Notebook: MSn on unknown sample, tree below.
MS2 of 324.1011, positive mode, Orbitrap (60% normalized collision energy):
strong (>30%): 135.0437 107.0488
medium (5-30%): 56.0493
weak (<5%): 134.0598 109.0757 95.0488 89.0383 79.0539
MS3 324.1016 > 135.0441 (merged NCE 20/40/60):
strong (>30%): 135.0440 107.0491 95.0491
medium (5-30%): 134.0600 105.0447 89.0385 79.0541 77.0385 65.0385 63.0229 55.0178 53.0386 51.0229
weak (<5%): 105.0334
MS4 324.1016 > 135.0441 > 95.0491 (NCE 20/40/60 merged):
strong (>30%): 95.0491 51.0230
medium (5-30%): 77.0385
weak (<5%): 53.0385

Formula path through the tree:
C14H18N3O4S+ -(C6H11N3O2S)-> C8H7O2+ -(C2O)-> C6H7O+
Note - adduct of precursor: [M+H]+. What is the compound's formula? C14H17N3O4S. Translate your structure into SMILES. c1cc(C(=O)O)ccc1CNS(=O)(=O)c1cn(CC)c(C)n1.
